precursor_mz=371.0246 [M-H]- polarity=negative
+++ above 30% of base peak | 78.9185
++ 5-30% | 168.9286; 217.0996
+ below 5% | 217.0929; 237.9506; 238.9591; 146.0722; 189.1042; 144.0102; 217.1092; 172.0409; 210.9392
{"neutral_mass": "372.0321", "formula": "C14H17BrN2O5", "fragments": "217.0996 C12H13N2O2-; 168.9286 C6H2BrO-; 78.9185 Br-", "rdbe": "7", "smiles": "c1c(C(=O)N(CCN(C)C)CC(=O)O)cc2c(c1Br)OCO2", "name": "2-[1-(7-bromo-1,3-dioxaindan-5-yl)-N-[2-(dimethylamino)ethyl]formamido]acetic acid", "instrument": "Bruker timsTOF Pro 2", "collision_energy": "40 eV", "ccs": "192.8"}
